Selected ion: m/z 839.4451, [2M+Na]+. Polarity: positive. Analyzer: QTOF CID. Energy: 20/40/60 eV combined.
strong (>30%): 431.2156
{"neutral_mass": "408.2274", "formula": "C22H28N6O2"}
